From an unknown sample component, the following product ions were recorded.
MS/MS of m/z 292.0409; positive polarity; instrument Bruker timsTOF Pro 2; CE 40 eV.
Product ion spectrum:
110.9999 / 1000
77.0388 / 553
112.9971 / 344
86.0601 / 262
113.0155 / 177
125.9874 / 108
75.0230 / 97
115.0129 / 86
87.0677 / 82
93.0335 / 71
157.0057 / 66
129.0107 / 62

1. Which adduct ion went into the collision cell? [M+H]+
2. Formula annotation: C11H14ClNO4S
3. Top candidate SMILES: COc1ccc(Cl)cc1S(=O)(=O)N1CCOCC1
